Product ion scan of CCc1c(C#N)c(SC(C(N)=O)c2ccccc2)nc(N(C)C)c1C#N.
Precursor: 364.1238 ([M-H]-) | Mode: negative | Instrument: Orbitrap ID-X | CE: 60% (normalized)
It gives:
less abundant, 5 to 30%: m/z 156.056,169.051,171.067,215.038,275.051,278.064,306.093
abundant, over 30%: m/z 41.998,65.014,214.109,229.054,305.085
